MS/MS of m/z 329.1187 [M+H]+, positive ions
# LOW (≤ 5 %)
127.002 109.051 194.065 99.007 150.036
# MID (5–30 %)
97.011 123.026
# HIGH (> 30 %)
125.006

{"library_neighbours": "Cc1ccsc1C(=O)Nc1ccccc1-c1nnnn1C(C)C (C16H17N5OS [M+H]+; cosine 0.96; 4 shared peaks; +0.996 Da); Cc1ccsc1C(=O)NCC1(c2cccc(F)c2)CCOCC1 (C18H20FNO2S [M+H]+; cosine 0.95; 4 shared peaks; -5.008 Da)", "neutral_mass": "328.1106", "formula": "C15H16N6OS", "precursor_ion": "C15H17N6OS+", "fragments": "125.006 C6H5OS+, 97.011 C5H5S+", "smiles": "Cc1ccsc1C(=O)N1CCN(c2cncc3ncnn23)CC1", "instrument": "Bruker timsTOF Pro 2", "collision_energy": "60 eV", "ccs": "177.5"}
